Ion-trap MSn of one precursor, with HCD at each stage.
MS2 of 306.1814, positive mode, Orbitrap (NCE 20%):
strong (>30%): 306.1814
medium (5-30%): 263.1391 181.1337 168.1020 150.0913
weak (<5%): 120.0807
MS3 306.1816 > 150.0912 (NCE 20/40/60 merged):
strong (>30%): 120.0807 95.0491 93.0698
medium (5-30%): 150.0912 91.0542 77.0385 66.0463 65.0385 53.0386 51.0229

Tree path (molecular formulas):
C16H24N3O3+ -(C7H12N2O2)-> C9H12NO+
Question: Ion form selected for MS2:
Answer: [M+H]+
Question: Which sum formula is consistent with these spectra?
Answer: C16H23N3O3
Question: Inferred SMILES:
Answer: COc1c(C)cnc(CN(C)C(=O)C2CC(=O)N(C)C2)c1C
